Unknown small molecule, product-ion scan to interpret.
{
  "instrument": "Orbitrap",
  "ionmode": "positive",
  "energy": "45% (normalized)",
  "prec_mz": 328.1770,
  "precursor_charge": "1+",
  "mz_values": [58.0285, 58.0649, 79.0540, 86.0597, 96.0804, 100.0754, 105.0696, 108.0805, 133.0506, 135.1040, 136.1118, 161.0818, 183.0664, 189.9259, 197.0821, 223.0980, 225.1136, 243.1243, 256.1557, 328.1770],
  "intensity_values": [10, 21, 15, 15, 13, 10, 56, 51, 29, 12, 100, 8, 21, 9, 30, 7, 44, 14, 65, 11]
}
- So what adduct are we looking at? [M+H]+
- Molecular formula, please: C17H21N5O2
- Moieties: lactam; nitrile; piperidine; morpholine; pyrrolidine
- SMILES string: CC1OC2(CC3CCC(C2)N3c2nccnc2C#N)CN(C)C1=O
